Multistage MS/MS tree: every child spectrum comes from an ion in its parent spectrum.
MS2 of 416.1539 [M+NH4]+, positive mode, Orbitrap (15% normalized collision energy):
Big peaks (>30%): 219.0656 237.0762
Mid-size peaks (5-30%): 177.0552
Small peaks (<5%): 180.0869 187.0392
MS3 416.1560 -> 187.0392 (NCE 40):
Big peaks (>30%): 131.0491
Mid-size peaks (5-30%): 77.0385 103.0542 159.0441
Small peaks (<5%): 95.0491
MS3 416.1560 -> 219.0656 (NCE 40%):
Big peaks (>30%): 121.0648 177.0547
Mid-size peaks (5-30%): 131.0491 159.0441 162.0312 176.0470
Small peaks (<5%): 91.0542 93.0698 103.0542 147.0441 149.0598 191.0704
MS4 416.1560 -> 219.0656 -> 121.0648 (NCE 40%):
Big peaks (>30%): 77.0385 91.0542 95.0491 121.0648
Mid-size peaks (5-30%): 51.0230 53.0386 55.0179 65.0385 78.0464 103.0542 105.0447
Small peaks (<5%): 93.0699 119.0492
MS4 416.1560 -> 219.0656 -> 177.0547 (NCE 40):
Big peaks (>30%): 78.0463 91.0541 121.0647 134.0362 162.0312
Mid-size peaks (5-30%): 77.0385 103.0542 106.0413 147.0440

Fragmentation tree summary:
C18H26NO10+ -(C7H19NO7)-> C11H7O3+
C18H26NO10+ -(C6H15NO6)-> C12H11O4+ -(C4H2O3)-> C8H9O+
C18H26NO10+ -(C6H15NO6)-> C12H11O4+ -(C2H2O)-> C10H9O3+
{"formula": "C18H22O10", "smiles": "COc1cc2occc2c(OC2OC(CO)C(O)C(O)C2O)c1CCC(=O)O"}
